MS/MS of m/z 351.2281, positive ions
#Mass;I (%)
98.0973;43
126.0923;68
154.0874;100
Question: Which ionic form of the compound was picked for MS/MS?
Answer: [M+H]+
Question: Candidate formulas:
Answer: C19H30N2O4 (+0.8 ppm), C12H27F5N6 (-2.6 ppm), C14H31ClN6O2 (+3.2 ppm), C17H35FN2S2 (-5.0 ppm), C19H30F4O (-7.0 ppm); 26 CHNOPSFCl formulas within 10 ppm
Question: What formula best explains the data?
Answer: C19H30N2O4
Question: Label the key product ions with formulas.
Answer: 154.0874 C8H12NO2+, 126.0923 C7H12NO+, 98.0973 C6H12N+
Question: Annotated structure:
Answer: O=C(O)C1CC(C2CCCCC2)CN1C(=O)CN1CCCCCC1=O
Question: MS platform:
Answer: Bruker timsTOF Pro 2
Question: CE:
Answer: stepped 20/40/60 eV
Question: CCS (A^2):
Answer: 188.2
